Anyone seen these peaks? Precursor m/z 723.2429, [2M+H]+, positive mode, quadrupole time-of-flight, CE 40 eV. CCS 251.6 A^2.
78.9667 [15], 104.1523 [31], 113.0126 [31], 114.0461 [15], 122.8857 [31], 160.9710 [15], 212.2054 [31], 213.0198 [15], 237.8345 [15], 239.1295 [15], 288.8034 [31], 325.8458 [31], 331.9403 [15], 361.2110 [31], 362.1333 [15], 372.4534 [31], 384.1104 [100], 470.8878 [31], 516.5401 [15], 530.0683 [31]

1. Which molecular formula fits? C18H20ClN3O3
2. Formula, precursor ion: C36H41Cl2N6O6+
3. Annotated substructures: carboxylic acid; amide; benzene ring; pyrazole; aryl chloride
4. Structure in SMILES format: Cn1cc(C(=O)Nc2ccc(Cl)c(C(=O)O)c2)c(C2CCCCC2)n1
5. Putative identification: 2-chloro-5-(3-cyclohexyl-1-methyl-1H-pyrazole-4-amido)benzoic acid
